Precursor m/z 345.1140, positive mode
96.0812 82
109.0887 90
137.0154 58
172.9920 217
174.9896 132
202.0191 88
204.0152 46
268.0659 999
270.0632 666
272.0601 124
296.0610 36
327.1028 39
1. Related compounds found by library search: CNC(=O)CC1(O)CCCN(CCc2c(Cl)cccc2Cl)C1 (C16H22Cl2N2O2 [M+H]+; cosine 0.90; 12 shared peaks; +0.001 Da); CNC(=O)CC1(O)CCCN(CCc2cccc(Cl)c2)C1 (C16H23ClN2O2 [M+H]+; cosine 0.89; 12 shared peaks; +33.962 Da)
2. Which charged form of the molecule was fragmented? [M+H]+
3. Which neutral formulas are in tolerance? C12H17FN6O3S (+0.1 ppm), C16H22Cl2N2O2 (+2.6 ppm), C8H16F3N8O2P (-5.4 ppm), C12H22F2N2O3S2 (+7.9 ppm), C9H18ClF5N4O2 (+8.4 ppm); 93 CHNOPSFCl formulas within 10 ppm
4. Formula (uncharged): C16H22Cl2N2O2
5. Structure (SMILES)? CNC(=O)CC1(O)CCCN(CCc2cc(Cl)cc(Cl)c2)C1
6. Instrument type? Bruker timsTOF Pro 2
7. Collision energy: 40 eV
8. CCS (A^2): 175.7
